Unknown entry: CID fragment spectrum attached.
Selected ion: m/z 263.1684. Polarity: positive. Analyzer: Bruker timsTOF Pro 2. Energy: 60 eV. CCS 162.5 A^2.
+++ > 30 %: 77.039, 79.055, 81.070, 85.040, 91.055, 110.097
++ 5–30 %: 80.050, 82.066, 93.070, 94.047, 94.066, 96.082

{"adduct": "[M+H]+", "neutral_mass": "262.1605", "precursor_ion": "C11H21F2N4O+", "fragments": "110.097 C7H12N+; 93.070 C7H9+; 85.040 C3H5N2O+; 82.066 C5H8N+; 81.070 C6H9+; 80.050 C5H6N+; 79.055 C6H7+; 77.039 C6H5+", "formula": "C11H20F2N4O", "rdbe": "3", "groups": "primary amine, urea, pyrrolidine", "smiles": "C(=O)(NCC(F)(F)CN)N1CC(N)C2(CCC2)C1"}
